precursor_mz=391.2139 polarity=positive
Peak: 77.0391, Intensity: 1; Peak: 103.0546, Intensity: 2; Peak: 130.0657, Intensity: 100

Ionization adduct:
[M+H]+
Empirical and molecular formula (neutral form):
C23H26N4O2
Give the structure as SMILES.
CCN(CC(=O)Nc1cccc(C(=O)NC2CC2)c1)Cc1ccc2[nH]ccc2c1
Instrument:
Bruker timsTOF Pro 2
CE:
20/40/60 eV combined
CCS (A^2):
195.0
